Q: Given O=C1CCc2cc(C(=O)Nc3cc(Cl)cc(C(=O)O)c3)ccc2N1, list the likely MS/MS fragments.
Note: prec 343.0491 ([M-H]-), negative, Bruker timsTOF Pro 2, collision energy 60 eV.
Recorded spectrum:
over 30%:
89.028
5 to 30%:
144.048, 145.052, 170.063, 233.071
up to 5%:
116.051, 142.066, 146.063, 193.040, 205.076, 235.087
CCS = 183.9
